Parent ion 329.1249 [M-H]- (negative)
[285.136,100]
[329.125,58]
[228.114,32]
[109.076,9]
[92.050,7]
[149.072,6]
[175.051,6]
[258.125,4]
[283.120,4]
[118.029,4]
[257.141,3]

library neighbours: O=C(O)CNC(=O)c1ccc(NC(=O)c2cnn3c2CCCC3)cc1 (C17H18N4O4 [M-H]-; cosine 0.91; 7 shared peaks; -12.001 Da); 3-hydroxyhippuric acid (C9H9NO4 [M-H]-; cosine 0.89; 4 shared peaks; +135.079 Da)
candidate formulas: C11H19ClN8O2 (+0.7 ppm), C16H18N4O4 (-1.9 ppm), C15H26Cl2F2O (-2.1 ppm), C12H14N10O2 (+6.2 ppm), C16H23FO4S (+6.3 ppm); 56 CHNOPSFCl formulas within 10 ppm
formula: C16H18N4O4
fragments: 285.136 C15H17N4O2-, 228.114 C13H14N3O-, 149.072 C8H9N2O-, 109.076 C6H9N2-, 92.050 C6H6N-
groups: carboxylic acid; amide; benzene ring; pyrazole
smiles: Cc1nn(C)c(C)c1C(=O)Nc1ccc(C(=O)NCC(=O)O)cc1
instrument: Bruker timsTOF Pro 2
collision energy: 20/40/60 eV combined
ccs: 193.0
